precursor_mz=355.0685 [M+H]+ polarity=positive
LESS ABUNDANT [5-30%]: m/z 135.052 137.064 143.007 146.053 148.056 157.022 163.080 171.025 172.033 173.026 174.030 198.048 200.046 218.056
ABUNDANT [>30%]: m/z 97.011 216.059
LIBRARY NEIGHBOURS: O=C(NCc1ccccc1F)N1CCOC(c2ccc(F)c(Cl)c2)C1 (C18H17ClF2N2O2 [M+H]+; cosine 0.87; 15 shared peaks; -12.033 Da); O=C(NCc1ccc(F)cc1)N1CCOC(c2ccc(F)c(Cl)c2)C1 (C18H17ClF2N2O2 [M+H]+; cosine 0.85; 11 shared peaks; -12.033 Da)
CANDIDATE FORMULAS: C9H7F5N8O2 (0.0 ppm), C16H16ClFN2O2S (+2.0 ppm), C14H15F4O4P (-9.0 ppm); 142 CHNOPSFCl formulas within 10 ppm
FORMULA: C16H16ClFN2O2S
FRAGMENTS: 216.059 C10H12ClFNO+; 198.048 C10H10ClFN+; 172.033 C8H8ClFN+; 148.056 C9H7FN+; 146.053 C10H7F+; 143.007 C7H5ClF+
GROUPS: urea, benzene ring, morpholine, thiophene, aryl fluoride, aryl chloride
SMILES: O=C(NCc1ccsc1)N1CCOC(c2ccc(F)c(Cl)c2)C1
INSTRUMENT: Bruker timsTOF Pro 2
COLLISION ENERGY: 40 eV
CCS: 182.5
